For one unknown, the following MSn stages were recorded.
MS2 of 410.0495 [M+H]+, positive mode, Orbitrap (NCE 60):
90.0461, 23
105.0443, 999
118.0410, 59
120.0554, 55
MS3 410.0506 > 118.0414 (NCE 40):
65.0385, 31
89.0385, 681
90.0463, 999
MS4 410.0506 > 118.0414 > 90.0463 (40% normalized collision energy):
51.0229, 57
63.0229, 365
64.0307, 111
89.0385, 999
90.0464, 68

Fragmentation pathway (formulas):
C20H17BrN3O2+ -(C12H11BrN3O)-> C8H6O+ -(CO)-> C7H6+
Q: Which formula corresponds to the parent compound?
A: C20H16BrN3O2
Q: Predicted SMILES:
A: O=C(NN=Cc1ccncc1)c1ccc(COc2ccccc2Br)cc1
